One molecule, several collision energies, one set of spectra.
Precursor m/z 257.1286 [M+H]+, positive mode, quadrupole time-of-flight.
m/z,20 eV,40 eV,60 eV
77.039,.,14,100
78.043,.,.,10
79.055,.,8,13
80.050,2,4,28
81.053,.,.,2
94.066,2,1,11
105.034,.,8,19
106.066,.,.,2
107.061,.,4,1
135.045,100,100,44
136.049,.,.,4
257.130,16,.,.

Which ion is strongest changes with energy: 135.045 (C8H7O2+) at the low end, 77.039 (C6H5+) at the high end.
Q: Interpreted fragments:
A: 135.045 C8H7O2+, 105.034 C7H5O+, 94.066 C6H8N+, 80.050 C5H6N+, 79.055 C6H7+, 77.039 C6H5+
Q: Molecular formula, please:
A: C15H16N2O2
Q: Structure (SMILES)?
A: CC(NCc1ccc2c(c1)OCO2)c1ccncc1
